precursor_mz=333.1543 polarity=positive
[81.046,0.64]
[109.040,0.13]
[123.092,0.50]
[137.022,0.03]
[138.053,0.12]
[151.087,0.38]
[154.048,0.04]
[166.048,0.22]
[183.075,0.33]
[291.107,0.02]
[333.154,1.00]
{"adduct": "[M+H]+", "candidate_formulas": "C14H19F3N4O2 (+3.0 ppm), C9H22F2N6O3S (+8.5 ppm), C14H25ClN4OS (+9.8 ppm), C20H17FN4 (+9.9 ppm); 50 CHNOPSFCl formulas within 10 ppm", "formula": "C14H19F3N4O2", "smiles": "CC(C)n1ccc(CC(=O)N2CC(C(N)=O)C(C(F)(F)F)C2)n1", "instrument": "Bruker timsTOF Pro 2", "collision_energy": "stepped 20/40/60 eV", "ccs": "173.4"}
